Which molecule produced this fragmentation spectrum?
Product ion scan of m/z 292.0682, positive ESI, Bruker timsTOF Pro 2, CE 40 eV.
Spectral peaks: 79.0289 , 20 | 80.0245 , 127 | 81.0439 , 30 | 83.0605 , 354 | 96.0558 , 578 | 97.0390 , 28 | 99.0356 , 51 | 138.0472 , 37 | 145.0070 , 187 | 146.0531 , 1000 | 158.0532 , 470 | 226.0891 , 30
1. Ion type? [M+H]+
2. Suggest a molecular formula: C9H11F2N5O2S
3. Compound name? N-[1-(2,2-difluoroethyl)-1H-pyrazol-3-yl]-1-methyl-1H-pyrazole-4-sulfonamide
4. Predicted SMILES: O=S(=O)(Nc1ccn(CC(F)F)n1)c1cnn(C)c1
